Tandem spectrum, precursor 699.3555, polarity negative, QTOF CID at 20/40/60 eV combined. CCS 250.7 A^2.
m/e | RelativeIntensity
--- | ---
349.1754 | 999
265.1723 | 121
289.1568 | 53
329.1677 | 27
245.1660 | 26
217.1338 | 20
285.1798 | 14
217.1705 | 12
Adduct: [2M-H]-
Formula: C16H25F3N2O3
Fragments: 265.1723 C15H22FN2O-
Smiles: O=C(CN1CC(C(=O)O)C(C(F)(F)F)C1)NCCC1CCCCC1
